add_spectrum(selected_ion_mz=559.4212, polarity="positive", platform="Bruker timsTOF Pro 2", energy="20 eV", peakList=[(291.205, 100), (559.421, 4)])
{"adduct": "[2M+Na]+", "formula": "C15H28N2O2", "rdbe": "3"}
